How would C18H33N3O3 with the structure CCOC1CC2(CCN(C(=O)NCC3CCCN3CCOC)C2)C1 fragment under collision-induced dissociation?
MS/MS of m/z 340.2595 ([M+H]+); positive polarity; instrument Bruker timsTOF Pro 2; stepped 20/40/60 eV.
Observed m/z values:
# big peaks, > 30 %
185.1296 [C9H17N2O2+] 340.2610 [C18H34N3O3+] 153.1033 [C8H13N2O+]
# mid-size peaks, 5–30 %
127.0875 [C6H11N2O+] 142.1235 [C8H16NO+]
# small peaks, ≤ 5 %
156.1393 [C9H18NO+] 110.0973 [C7H12N+] 77.0396 [C6H5+] 93.0707 [C7H9+] 125.0724 [C6H9N2O+] 91.0552 [C7H7+]
Ion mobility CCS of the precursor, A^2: 189.8
